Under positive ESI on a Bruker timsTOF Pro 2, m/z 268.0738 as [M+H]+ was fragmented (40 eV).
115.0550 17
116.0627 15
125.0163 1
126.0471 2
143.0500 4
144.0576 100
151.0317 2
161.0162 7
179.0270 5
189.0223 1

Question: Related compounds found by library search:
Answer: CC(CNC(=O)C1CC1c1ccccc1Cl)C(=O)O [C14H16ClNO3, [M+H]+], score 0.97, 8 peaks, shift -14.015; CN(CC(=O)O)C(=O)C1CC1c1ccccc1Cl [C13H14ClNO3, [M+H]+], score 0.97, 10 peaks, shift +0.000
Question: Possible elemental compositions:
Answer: C13H14ClNO3 (+1.1 ppm), C9H15F2N3S2 (-3.8 ppm), C11H13N3O3S (-4.6 ppm), C9H7F2N7O (-5.6 ppm); 27 CHNOPSFCl formulas within 10 ppm
Question: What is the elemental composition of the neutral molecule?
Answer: C13H14ClNO3
Question: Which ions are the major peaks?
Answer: 161.0162 C10H6Cl+, 116.0627 C9H8+, 115.0550 C9H7+
Question: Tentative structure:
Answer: O=C(O)CCNC(=O)C1CC1c1ccccc1Cl
